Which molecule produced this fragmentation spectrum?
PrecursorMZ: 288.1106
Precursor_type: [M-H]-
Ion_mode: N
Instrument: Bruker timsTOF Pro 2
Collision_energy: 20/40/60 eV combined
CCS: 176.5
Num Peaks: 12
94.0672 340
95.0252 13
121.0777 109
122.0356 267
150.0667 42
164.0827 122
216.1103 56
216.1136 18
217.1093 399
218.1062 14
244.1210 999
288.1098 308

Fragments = 244.1210 C12H14N5O-; 164.0827 C8H10N3O-; 122.0356 C5H4N3O-
Formula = C13H15N5O3
Groups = carboxylic acid; amide; pyrazole
Smiles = Cn1ncc(C2CC2)c1C(=O)Nc1cnn(CC(=O)O)c1
